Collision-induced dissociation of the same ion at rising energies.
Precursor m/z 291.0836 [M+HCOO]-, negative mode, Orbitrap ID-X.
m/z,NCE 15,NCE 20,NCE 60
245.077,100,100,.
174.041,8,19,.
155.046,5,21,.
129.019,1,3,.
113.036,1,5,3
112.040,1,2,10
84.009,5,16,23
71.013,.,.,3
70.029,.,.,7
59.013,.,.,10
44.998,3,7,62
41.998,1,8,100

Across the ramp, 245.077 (C9H13N2O6-) is the base peak at the low end and 41.998 (CNO-) at the high end.
Based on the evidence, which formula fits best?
C9H14N2O6
Identify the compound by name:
5,6-Dihydrouridine
Tentative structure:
O=C1CCN(C2OC(CO)C(O)C2O)C(=O)N1
